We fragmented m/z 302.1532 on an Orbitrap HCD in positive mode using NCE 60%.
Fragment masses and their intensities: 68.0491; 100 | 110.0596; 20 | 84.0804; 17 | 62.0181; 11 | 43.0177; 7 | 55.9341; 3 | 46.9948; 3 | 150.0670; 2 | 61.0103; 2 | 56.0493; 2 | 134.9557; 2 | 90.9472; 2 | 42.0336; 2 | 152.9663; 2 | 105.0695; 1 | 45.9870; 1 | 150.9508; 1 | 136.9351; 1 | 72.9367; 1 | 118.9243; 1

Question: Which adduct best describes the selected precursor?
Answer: [M+H]+
Question: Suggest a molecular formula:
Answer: C13H23N3O3S
Question: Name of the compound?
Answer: N-{1-[(3,5-dimethyl-1,2-oxazol-4-yl)methyl]piperidin-3-yl}-N-methylmethanesulfonamide
Question: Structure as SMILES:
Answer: Cc1noc(C)c1CN1CCCC(N(C)S(C)(=O)=O)C1
